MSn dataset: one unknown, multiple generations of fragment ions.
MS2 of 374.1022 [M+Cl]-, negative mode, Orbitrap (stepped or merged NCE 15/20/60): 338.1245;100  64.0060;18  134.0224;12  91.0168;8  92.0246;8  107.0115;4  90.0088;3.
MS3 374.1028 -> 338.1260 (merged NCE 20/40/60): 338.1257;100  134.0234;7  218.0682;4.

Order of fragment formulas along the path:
C17H17ClN5O3- -(ClH)-> C17H16N5O3-
- Neutral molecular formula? C17H17N5O3
- Structure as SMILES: CCOc1nccn2c(CNC(=O)c3ccc(C(C)=O)cc3)nnc12
